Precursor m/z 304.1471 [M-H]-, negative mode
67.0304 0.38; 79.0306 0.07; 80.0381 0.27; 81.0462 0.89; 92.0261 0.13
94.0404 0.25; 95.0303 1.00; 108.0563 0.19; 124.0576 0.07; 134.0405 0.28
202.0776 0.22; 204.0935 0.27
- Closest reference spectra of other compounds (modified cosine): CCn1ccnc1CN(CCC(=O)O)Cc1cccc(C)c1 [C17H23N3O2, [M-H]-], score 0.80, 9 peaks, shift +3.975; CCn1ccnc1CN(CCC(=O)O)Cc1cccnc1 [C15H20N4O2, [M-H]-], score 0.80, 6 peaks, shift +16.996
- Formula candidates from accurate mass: C7H22F2N7O2P (+1.0 ppm), C16H20FN3O2 (+1.4 ppm), C16H23N3OS (-5.9 ppm), C10H22F3N3O4 (-6.1 ppm); 20 CHNOPSFCl formulas within 10 ppm
- Top-ranked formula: C16H20FN3O2
- Rings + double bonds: 8
- Predicted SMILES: CCn1ccnc1CN(CCC(=O)O)Cc1ccc(F)cc1
- Chemical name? 3-{[(1-ethyl-1H-imidazol-2-yl)methyl][(4-fluorophenyl)methyl]amino}propanoic acid
- MS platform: Bruker timsTOF Pro 2
- Energy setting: 60 eV
- Collision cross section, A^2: 170.3
